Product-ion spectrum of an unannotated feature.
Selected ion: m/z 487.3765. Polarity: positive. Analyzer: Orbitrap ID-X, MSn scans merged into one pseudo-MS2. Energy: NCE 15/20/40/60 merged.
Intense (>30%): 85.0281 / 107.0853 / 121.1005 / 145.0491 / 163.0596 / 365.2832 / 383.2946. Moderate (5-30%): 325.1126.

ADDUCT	[M+H-H2O]+
FORMULA	C31H52O5
RDBE	6
CLASS	Lipids and lipid-like molecules > Prenol lipids
NAME	25-MethoxyalisolA
SMILES	CC12CCC(C(C)CC(O)C(O)C(C)(C)OC)=C1CC(O)C1C3(C)CCC(=O)C(C)(C)C3CCC12C
REPORTED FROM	Alisma plantago-aquatica
